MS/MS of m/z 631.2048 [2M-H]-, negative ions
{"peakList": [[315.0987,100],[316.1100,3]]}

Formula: C16H16N2O5
Fragments: 315.0987 C16H15N2O5-
Instrument: Bruker timsTOF Pro 2
Collision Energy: 20 eV
Ccs: 232.9
